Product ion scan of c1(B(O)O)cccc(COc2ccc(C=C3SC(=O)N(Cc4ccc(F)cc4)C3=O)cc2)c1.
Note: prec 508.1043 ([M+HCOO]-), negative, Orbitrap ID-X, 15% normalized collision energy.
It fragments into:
Peak;peak_mz;Intensity [%]
1;44.9978;100.0
2;311.0549;12.2
3;402.1311;37.5
4;418.1068;17.8
5;462.0928;9.9
6;462.0987;17.7
7;508.1038;19.2
